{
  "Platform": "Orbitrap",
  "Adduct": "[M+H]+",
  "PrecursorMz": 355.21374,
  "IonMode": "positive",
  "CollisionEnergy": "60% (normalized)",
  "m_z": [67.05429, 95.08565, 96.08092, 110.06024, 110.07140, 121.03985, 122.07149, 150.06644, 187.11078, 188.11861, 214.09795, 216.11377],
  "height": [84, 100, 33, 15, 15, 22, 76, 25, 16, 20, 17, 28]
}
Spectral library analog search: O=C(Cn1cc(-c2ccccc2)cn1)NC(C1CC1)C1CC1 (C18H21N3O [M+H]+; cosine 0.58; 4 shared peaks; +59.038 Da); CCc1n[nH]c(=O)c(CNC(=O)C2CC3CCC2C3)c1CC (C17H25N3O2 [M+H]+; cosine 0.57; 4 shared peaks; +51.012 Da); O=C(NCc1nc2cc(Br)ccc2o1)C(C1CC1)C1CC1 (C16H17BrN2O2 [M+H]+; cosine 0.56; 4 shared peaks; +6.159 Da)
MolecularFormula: C20H26N4O2
Calculated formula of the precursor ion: C20H27N4O2+
Proposed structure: O=C(C1CCCC2CC21)N1CCC2(C1)CN(c1ncc3c(n1)COC3)C2
